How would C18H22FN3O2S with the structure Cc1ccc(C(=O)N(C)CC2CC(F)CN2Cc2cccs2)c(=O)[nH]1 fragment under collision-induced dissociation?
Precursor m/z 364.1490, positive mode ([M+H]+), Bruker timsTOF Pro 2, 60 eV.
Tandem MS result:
mass/charge = 136.041,108.045,97.012
Intensity = 0.113,0.027,1.000
Ion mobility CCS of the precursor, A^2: 179.9
